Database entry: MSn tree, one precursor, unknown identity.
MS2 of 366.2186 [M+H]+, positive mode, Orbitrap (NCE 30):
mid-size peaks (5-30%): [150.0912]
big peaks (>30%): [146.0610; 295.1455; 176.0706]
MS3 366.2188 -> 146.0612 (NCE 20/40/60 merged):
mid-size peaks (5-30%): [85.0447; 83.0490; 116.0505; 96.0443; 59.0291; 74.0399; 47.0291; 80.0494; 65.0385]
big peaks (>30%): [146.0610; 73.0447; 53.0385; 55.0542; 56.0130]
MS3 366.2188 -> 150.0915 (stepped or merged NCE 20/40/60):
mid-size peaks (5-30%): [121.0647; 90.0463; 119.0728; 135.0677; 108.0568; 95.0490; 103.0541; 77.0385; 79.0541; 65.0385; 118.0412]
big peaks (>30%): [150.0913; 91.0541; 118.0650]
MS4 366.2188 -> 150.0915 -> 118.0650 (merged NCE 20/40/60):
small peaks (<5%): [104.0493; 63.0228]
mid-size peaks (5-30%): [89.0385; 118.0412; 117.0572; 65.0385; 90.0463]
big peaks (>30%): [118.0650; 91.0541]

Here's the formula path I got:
C19H29FN3O3+ -(C13H20N2O)-> C6H9FNO2+
C19H29FN3O3+ -(C10H17FN2O2)-> C9H12NO+ -(CH4O)-> C8H8N+
Question: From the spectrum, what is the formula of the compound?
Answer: C19H28FN3O3
Question: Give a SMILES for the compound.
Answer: COc1ccccc1C(CNC(=O)N1CCC(F)(CO)C1)N1CCCC1
